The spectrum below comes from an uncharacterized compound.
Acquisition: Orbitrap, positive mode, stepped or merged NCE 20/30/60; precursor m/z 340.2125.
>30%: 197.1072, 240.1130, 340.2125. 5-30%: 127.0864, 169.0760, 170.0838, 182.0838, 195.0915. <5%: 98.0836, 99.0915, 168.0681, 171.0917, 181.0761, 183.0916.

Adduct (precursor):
[M+H]+
Which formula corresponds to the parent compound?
C19H25N5O
Identify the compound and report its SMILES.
CN1CCN(C(=O)N2CCC(c3ccc4cccnc4n3)CC2)CC1
State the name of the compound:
2-[1-(4-methylpiperazine-1-carbonyl)piperidin-4-yl]-1,8-naphthyridine
